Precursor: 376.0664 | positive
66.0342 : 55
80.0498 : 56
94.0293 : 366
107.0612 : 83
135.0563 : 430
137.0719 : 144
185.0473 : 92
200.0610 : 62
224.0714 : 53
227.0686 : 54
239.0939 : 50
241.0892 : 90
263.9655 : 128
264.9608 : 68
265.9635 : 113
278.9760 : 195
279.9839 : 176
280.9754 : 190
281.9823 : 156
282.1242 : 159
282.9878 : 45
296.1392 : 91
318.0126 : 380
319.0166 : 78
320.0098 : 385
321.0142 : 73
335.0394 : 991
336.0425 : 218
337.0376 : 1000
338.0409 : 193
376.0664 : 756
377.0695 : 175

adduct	[M+H]+
neutral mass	375.0582
formula	C17H18BrN3O2
fragments	296.1392 C17H18N3O2+, 282.1242 C16H16N3O2+, 137.0719 C7H9N2O+, 135.0563 C7H7N2O+, 107.0612 C6H7N2+, 94.0293 C5H4NO+, 80.0498 C5H6N+, 66.0342 C4H4N+
smiles	Cc1ncc(C(=O)N2CC(C)(C)Oc3cc(Br)ccc32)c(C)n1
instrument	Bruker timsTOF Pro 2
collision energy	20/40/60 eV combined
ccs	182.1
